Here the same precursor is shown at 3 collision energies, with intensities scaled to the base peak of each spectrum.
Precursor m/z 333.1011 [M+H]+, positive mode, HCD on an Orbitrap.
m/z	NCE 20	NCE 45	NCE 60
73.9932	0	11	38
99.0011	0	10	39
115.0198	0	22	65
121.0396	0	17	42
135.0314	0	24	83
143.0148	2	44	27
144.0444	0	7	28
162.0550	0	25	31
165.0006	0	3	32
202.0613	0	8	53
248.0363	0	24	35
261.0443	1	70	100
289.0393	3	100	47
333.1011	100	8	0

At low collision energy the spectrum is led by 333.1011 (C15H17N4O3S+); at high energy, 261.0443 (C11H9N4O2S+) takes over.
fragments	289.0393 C12H9N4O3S+; 261.0443 C11H9N4O2S+
formula	C15H16N4O3S
smiles	CCOc1cccc(-c2nn3c(=O)c(C)nnc3s2)c1OCC
name	7-(2,3-diethoxyphenyl)-3-methyl-4H-[1,3,4]thiadiazolo[2,3-c][1,2,4]triazin-4-one
